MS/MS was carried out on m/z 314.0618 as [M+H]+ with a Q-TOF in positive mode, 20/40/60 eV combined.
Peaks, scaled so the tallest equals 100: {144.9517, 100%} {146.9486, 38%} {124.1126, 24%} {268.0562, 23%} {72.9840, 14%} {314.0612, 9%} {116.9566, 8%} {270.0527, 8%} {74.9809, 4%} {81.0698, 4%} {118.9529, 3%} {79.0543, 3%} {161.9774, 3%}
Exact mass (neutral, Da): 313.0539. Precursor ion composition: C14H17ClNO3S+. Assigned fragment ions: 268.0562 C13H15ClNOS+, 144.9517 C5H2ClOS+, 124.1126 C8H14N+, 116.9566 C4H2ClS+, 81.0698 C6H9+. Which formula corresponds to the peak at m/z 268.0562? C13H15ClNOS+. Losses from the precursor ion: CH2O2 (formic acid (or H2O + CO)) to 268.0562. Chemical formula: C14H16ClNO3S. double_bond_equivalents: 7. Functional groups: carboxylic acid; amide; pyrrolidine; thiophene; aryl chloride. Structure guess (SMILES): O=C(O)C1CC2CCCCC2N1C(=O)c1ccc(Cl)s1.
